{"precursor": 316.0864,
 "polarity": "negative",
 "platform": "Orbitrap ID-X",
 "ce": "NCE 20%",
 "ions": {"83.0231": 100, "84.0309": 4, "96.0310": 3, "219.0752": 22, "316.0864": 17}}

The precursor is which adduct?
[M-H]-
Which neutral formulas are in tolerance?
C15H16N3O3P (+2.4 ppm), C14H15N5O2S (-3.1 ppm), C8H14F3N5O5 (-3.2 ppm); 26 CHNOPSFCl formulas within 5 ppm
Based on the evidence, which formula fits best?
C14H15N5O2S
What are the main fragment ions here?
219.0752 C9H9N5O2-, 96.0310 C2H2N5-, 84.0309 CH2N5-, 83.0231 CHN5-
Loss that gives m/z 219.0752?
C5H5S
Notes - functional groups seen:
methoxy, benzene ring, thiophene
Resolved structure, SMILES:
n1n[nH]nc1NCc1ccc(OCc2cccs2)c(OC)c1
Identity:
N-[[3-methoxy-4-(thiophen-2-ylmethoxy)phenyl]methyl]-2H-tetrazol-5-amine
